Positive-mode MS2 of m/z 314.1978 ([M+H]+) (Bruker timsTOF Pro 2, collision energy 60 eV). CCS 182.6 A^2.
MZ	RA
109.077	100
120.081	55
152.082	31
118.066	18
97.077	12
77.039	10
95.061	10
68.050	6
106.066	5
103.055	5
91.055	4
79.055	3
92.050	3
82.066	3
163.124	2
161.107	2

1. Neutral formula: C17H23N5O
2. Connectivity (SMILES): Cc1cc(CNC(=O)N2CCN(c3ccccc3)CC2)n(C)n1
